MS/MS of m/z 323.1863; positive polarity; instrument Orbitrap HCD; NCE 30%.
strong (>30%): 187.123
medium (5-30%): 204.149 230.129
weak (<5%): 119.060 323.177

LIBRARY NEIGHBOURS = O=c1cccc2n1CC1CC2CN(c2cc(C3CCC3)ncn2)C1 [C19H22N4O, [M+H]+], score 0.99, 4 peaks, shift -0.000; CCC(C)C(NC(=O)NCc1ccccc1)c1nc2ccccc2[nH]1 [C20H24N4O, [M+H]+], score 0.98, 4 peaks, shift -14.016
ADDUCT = [M+H]+
CANDIDATE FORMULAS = C19H22N4O (-1.0 ppm), C11H24ClFN8 (-1.9 ppm), C12H19FN10 (+3.7 ppm); 13 CHNOPSFCl formulas within 5 ppm
FORMULA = C19H22N4O
FRAGMENTS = 230.129 C13H16N3O+; 204.149 C12H18N3+; 187.123 C12H15N2+
SMILES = CCC(C)C(NC(=O)Nc1ccccc1)c1nc2ccccc2[nH]1
